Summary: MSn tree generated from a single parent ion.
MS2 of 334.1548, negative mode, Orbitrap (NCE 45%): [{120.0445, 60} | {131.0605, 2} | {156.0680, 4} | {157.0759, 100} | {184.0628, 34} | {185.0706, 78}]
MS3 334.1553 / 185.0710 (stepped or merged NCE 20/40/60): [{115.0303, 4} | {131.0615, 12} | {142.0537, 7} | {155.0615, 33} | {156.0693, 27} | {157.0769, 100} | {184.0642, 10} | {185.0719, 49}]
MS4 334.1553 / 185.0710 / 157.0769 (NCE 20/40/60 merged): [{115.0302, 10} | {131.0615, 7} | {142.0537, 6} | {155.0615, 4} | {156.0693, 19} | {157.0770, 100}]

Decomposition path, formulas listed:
C20H20N3O2-, minus C9H11NO gives C11H9N2O-, minus CO gives C10H9N2-
{"adduct": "[M-H]-", "formula": "C20H21N3O2", "smiles": "CCOc1ccc(N2CC(c3nc4ccc(C)cc4[nH]3)CC2=O)cc1"}
